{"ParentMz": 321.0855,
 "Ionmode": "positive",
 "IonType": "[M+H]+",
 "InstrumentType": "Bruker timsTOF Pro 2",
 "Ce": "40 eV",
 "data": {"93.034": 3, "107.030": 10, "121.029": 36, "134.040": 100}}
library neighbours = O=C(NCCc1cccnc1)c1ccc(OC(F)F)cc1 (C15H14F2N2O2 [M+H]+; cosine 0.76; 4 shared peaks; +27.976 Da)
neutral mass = 320.0773
formula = C16H11F3N2O2
fragments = 134.040 C8H5FN+, 121.029 C7H5O2+, 107.030 C7H4F+
smiles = N#Cc1ccc(CNC(=O)c2ccccc2OC(F)F)c(F)c1
